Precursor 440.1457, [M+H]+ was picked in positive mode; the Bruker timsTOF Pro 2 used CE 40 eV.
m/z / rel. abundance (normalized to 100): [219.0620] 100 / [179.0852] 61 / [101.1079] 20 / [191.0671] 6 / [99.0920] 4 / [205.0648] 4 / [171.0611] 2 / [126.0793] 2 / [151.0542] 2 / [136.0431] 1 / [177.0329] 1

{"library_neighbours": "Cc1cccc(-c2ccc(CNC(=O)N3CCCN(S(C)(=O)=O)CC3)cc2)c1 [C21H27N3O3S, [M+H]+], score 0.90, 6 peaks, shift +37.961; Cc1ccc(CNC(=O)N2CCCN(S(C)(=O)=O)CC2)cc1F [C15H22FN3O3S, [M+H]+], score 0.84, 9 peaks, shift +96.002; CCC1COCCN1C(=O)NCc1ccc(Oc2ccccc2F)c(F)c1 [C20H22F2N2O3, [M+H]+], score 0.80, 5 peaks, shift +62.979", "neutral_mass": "439.1377", "formula": "C20H23F2N3O4S", "groups": "sulfonamide, urea, benzene ring, aryl fluoride", "smiles": "CS(=O)(=O)N1CCCN(C(=O)NCc2ccc(Oc3ccccc3F)c(F)c2)CC1"}
